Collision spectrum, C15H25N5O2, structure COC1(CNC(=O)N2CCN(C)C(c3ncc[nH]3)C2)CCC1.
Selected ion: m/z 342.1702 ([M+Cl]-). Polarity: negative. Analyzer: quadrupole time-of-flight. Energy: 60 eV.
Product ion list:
mass/charge,Abund,assignment
81.045,10,C4H5N2-
163.099,9,C8H11N4-
165.115,100,C8H13N4-
